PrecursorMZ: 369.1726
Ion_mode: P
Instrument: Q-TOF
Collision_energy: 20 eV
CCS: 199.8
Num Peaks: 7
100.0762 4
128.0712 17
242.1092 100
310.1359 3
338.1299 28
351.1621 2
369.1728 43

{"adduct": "[M+H]+", "candidate_formulas": "C20H21FN4O2 (+1.3 ppm), C14H23F3N4O4 (-4.9 ppm), C10H24F4N6O2S (+9.7 ppm); 73 CHNOPSFCl formulas within 10 ppm", "formula": "C20H21FN4O2", "smiles": "CNC(=O)CCCC(=O)Nc1ccc2[nH]c(Cc3ccc(F)cc3)nc2c1"}
